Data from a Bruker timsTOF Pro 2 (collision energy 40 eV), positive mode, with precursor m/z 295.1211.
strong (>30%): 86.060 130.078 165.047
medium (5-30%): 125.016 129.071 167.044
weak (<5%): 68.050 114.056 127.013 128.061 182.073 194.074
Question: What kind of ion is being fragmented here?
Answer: [M+H]+
Question: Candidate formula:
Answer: C15H19ClN2O2
Question: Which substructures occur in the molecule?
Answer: amide, secondary amine, benzene ring, morpholine, pyrrolidine, aryl chloride
Question: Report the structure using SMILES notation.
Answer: O=C(C1CNCCO1)N1CCCC1c1ccc(Cl)cc1
